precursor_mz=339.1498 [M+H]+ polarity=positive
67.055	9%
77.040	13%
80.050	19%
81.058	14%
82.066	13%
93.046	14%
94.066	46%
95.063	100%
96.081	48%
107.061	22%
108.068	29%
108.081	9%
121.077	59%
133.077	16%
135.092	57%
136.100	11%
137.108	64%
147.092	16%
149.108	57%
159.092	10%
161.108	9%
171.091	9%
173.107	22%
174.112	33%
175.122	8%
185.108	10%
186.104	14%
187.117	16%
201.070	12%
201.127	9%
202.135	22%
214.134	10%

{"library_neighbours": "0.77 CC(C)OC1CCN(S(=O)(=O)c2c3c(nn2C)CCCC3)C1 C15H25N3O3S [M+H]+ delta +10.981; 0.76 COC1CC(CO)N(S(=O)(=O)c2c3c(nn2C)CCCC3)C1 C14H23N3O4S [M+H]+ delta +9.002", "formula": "C15H22N4O3S", "fragments": "137.108 C8H13N2+; 135.092 C8H11N2+; 121.077 C7H9N2+; 96.081 C6H10N+; 94.066 C6H8N+", "smiles": "Cn1nc2c(c1S(=O)(=O)N1CCCC3CC31C(N)=O)CCCC2", "instrument": "Bruker timsTOF Pro 2", "collision_energy": "60 eV"}
